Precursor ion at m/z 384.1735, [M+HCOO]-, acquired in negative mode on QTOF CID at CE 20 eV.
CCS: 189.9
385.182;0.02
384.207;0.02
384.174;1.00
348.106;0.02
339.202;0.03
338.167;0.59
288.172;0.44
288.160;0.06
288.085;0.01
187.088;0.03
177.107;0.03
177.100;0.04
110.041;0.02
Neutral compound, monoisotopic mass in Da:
339.1758
Possible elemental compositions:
C12H24ClF2N7 (+0.9 ppm), C17H23F2N3O2 (-1.6 ppm), C20H22FN3O (+1.8 ppm), C12H26FN5O3S (+3.7 ppm); 31 CHNOPSFCl formulas within 10 ppm
Which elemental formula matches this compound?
C17H23F2N3O2
Can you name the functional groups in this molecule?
aniline nitrogen; urea; benzene ring; pyrrolidine
Putative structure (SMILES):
CC1(NC(=O)NC2CCN(c3ccccc3OC(F)F)C2)CCC1
